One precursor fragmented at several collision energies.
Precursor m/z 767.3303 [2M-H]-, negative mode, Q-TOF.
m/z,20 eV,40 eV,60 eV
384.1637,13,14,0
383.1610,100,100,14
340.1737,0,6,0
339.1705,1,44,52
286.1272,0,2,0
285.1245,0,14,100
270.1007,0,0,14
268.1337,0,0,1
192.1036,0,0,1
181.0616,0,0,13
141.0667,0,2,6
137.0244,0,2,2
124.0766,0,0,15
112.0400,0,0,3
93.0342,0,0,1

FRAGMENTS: 383.1610 C21H23N2O5-; 339.1705 C20H23N2O3-; 124.0766 C7H10NO-
FORMULA: C21H24N2O5
SMILES: Cc1oc(CN(C)C(=O)C2CC(=O)N(CCc3ccccc3)C2)cc1C(=O)O
